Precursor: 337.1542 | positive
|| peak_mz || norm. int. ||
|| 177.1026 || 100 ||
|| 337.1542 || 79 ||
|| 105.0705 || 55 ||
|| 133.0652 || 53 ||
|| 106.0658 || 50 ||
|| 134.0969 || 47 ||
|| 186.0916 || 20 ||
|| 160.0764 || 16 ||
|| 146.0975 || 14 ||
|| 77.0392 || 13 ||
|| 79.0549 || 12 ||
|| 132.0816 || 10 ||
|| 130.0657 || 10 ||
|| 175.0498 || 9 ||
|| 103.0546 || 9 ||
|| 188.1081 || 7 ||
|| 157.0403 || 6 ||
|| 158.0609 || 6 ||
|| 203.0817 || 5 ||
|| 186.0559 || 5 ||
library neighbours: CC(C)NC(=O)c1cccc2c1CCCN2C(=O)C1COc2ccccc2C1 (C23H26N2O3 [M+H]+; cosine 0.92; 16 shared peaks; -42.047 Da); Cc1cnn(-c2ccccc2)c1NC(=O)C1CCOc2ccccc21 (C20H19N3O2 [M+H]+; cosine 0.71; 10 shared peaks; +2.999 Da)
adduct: [M+H]+
formula: C20H20N2O3
smiles: NC(=O)c1cccc2c1CCCN2C(=O)C1COc2ccccc2C1
instrument: Bruker timsTOF Pro 2
collision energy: 20/40/60 eV combined
ccs: 254.7
